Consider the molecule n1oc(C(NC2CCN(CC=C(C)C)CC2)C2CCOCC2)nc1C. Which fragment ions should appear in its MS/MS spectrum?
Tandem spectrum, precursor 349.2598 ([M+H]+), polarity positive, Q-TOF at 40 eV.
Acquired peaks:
m/z 67.054(26) / 69.070(403) / 82.065(119) / 84.081(999) / 97.065(60) / 99.080(68) / 114.092(40) / 124.112(151) / 142.124(613) / 152.144(225) / 154.123(183) / 168.138(54) / 197.165(300).
Ion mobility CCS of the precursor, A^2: 187.9
